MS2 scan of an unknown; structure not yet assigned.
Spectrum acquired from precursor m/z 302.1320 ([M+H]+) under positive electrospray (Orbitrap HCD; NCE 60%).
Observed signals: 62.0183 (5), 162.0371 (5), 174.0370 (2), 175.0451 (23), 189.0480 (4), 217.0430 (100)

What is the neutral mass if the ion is [M+H]+? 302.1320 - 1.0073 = 301.1247 Da.
Within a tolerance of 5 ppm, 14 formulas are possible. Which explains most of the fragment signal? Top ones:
C16H19N3OS -0.5 ppm, 100%
C10H18F3N3O4 -0.7 ppm, 96%
C15H21ClFNO2 +0.8 ppm, 75%
C8H21ClFN7S -1.5 ppm, 79%
Note: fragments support C16H19N3OS best. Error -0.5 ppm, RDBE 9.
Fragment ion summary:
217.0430 C11H9N2OS+, loss of C5H11N
189.0480 C10H9N2S+, loss of C6H11NO
175.0451 C10H9NS+, loss of C6H11N2O
162.0371 C9H8NS+, loss of C7H12N2O
Assign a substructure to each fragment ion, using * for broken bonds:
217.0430 *C(=O)NCc1ccnc(-c2ccsc2)c1
189.0480 *NCc1ccnc(-c2ccsc2)c1
175.0451 *Cc1ccnc(-c2ccsc2)c1
162.0371 *c1ccnc(-c2ccsc2)c1
ID: c1sccc1-c1cc(CNC(=O)NC2CCCC2)ccn1  FORMULA: C16H19N3OS
